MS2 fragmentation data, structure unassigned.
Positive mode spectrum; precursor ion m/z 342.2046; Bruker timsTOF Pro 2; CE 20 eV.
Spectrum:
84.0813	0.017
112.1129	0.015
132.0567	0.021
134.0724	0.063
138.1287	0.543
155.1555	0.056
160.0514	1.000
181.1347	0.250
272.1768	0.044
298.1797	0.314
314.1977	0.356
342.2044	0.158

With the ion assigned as [M+H]+, the free molecule has mass 342.2046 - 1.0073 = 341.1973.
Considering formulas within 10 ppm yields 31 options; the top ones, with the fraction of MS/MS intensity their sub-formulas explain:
C17H23N7O +2.7 ppm, 100%
C21H27NO3 -5.2 ppm, 75%
C12H23F4N7 +6.5 ppm, 97%
Highest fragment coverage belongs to C17H23N7O, which deviates by +2.7 ppm and has RDBE 10.
Reading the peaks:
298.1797 C15H20N7+, loss of C2H4O
181.1347 C10H17N2O+, loss of C7H7N5
155.1555 C9H19N2+, loss of C8H5N5O
138.1287 C9H16N+, loss of C8H8N6O
Substructure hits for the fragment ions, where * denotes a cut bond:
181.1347 *C(=O)NC1CC(N2CCCCC2)C1
155.1555 *NC1CC(N2CCCCC2)C1
138.1287 *C1CC(N2CCCCC2)C1
We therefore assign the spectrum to Nc1nnnn1-c1cccc(C(=O)NC2CC(N3CCCCC3)C2)c1, a compound of formula C17H23N7O.
